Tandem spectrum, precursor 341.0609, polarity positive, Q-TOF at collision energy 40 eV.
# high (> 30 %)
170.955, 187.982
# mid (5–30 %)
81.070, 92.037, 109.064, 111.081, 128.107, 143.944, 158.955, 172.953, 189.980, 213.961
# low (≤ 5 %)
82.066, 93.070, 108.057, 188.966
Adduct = [M+H]+
Formula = C13H17BrN4O2
Fragments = 187.982 C5H7BrN3+; 170.955 C5H4BrN2+; 111.081 C7H11O+
Groups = urea; pyrimidine; aryl bromide
Name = 1-[(5-bromopyrimidin-2-yl)methyl]-3-{6-oxaspiro[2.5]octan-1-yl}urea
Smiles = O=C(NCc1ncc(Br)cn1)NC1CC12CCOCC2
